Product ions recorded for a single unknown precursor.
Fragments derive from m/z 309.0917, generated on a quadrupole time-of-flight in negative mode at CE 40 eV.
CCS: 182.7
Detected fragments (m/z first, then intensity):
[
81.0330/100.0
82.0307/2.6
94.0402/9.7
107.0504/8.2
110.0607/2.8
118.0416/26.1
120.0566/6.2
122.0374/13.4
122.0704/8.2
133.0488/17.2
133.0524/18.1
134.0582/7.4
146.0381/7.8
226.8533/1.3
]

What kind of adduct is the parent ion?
[M-H]-
Neutral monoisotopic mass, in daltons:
310.0997
Formula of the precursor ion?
C14H15ClFN4O-
Key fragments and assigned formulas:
133.0524 C6H5N4-, 122.0704 C6H8N3-, 120.0566 C6H6N3-, 118.0416 C6H4N3-, 94.0402 C4H4N3-, 81.0330 C5H5O-
Which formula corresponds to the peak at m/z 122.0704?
C6H8N3-
Neutral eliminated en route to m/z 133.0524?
C8H10ClFO
Anyone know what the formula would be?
C14H16ClFN4O
Q: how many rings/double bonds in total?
8
Groups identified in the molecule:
methoxy; tertiary amine; benzene ring; pyrrolidine; aryl fluoride; aryl chloride
What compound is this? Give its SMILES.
COC1CC(c2ncn[nH]2)N(Cc2cc(F)ccc2Cl)C1
Compound:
5-[(2S,4R)-1-[(2-chloro-5-fluorophenyl)methyl]-4-methoxypyrrolidin-2-yl]-1H-1,2,4-triazole
